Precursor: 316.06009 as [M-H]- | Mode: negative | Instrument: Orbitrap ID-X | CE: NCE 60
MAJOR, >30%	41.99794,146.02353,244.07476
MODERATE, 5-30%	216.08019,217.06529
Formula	C19H11NO4
Fragments	244.07476 C17H10NO-, 146.02353 C8H4NO2-, 41.99794 CNO-
Diagnostic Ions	41.99794 = cyanate
Smiles	c1ccc2cc(C(=O)O)c(N3C(=O)c4ccccc4C3=O)cc2c1
